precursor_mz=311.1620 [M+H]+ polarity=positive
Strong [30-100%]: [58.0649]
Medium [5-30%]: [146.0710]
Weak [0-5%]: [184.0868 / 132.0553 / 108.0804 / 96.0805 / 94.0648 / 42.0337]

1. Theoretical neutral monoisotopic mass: 310.1542
2. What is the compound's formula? C16H18N6O
3. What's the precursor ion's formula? C16H19N6O+
4. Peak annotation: 184.0868 C11H10N3+, 146.0710 C8H8N3+, 58.0649 C3H8N+
5. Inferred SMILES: Cc1nnc(CN2CC3CN(c4ccc(C#N)cn4)CC3C2)o1
6. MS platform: Orbitrap ID-X
7. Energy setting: 60% (normalized)
